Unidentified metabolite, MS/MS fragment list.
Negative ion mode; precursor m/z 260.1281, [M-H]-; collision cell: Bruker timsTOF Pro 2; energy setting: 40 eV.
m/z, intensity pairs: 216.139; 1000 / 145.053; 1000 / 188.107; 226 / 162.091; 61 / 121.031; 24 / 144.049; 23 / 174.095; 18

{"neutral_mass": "261.1365", "precursor_ion": "C15H18NO3-", "fragments": "216.139 C14H18NO-, 188.107 C12H14NO-, 162.091 C10H12NO-, 145.053 C9H7NO-", "neutral_losses": "CO2 (carbon dioxide) to 216.139", "formula": "C15H19NO3", "rdbe": "7", "groups": "carboxylic acid; amide; benzene ring", "smiles": "CC(C)N(C(=O)c1cccc(C(=O)O)c1)C1CCC1"}
